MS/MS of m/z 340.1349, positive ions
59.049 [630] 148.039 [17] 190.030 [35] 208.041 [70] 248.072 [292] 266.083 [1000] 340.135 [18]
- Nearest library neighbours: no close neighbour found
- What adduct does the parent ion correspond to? [M+H]+
- Possible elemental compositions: C11H21N3O9 (-0.5 ppm), C12H20ClF2N5O2 (+0.8 ppm), C20H18FNO3 (+1.6 ppm), C12H19F6NO3 (+2.1 ppm), C15H19ClFN5O (+4.2 ppm); 30 CHNOPSFCl formulas within 5 ppm
- Suggest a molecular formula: C20H18FNO3
- Product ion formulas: 248.072 C13H11FNO3+, 190.030 C10H5FNO2+, 59.049 C3H7O+
- Substructures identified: ketone, methoxy, benzene ring, pyridine, aryl fluoride
- Assigned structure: COCCn1cc(C(=O)c2ccc(C)cc2)c(=O)c2cc(F)ccc21
- Instrument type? Orbitrap ID-X
- Collision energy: NCE 45
